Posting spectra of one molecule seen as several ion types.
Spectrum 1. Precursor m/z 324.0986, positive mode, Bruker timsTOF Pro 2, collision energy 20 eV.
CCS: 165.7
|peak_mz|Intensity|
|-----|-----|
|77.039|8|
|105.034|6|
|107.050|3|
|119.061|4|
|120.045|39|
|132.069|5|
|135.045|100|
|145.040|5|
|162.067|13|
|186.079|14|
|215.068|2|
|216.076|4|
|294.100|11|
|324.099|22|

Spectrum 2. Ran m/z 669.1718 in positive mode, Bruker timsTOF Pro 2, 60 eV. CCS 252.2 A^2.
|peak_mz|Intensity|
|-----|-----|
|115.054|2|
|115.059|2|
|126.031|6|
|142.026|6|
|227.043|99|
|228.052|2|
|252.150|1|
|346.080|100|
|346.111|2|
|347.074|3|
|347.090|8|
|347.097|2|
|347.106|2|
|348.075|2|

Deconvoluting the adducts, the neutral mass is 323.0913 from 324.0986 as [M+H]+; 323.0913 from 669.1718 as [2M+Na]+.
What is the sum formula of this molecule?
C17H13N3O4
Annotated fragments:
from the [M+H]+ precursor, 162.067 C8H8N3O+, 135.045 C8H7O2+, 120.045 C7H6NO+, 105.034 C7H5O+, 77.039 C6H5+
Proposed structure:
c1cccc2c1OCC(C(=O)Nc1nonc1-c1ccccc1)O2
